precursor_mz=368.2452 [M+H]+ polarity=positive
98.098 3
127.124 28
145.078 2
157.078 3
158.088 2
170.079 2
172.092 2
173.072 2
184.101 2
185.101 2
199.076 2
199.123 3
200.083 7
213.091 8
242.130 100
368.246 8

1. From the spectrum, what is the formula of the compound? C21H29N5O
2. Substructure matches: tertiary amine, urea, benzene ring, piperazine, pyrazole
3. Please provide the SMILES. CCCc1c(NC(=O)N2CCN(C3CC3)CC2)cnn1-c1cccc(C)c1
4. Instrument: Bruker timsTOF Pro 2
5. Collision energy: 20/40/60 eV combined
6. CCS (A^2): 202.7
